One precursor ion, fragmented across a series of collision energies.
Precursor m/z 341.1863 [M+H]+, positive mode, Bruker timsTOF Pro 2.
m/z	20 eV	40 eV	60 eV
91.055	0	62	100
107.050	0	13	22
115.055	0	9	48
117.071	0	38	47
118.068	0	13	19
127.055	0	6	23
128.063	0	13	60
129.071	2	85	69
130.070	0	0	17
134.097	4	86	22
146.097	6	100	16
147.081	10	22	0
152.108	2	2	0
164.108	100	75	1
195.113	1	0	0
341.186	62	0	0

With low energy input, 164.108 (C10H14NO+) is the prominent product ion; with high energy input, 91.055 (C7H7+) is.
1. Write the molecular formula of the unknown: C20H24N2O3
2. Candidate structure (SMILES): O=C(NCCCc1ccc(O)cc1)NC1CCOC1c1ccccc1
